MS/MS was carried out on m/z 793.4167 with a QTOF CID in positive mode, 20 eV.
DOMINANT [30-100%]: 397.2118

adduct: [2M+H]+
formula: C23H28N2O4
